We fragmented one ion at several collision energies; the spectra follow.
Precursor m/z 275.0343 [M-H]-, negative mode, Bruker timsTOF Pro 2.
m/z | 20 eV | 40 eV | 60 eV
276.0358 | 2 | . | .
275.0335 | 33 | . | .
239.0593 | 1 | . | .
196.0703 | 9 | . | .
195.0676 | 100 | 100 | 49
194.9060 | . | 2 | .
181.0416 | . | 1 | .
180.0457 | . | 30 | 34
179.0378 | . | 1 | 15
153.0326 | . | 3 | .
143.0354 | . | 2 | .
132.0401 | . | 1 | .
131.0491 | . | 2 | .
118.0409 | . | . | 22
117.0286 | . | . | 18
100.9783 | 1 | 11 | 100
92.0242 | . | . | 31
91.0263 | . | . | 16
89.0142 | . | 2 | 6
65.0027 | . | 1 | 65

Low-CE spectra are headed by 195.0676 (C11H7N4-); high-CE spectra are headed by 100.9783 (C4H2ClO-).
FRAGMENTS: 195.0676 C11H7N4-; 118.0409 C6H4N3-; 100.9783 C4H2ClO-; 65.0027 C4HO-
FORMULA: C12H9ClN4O2
SMILES: Cn1[nH]cc2c(=NC(=O)c3ccoc3Cl)ccnc1-2
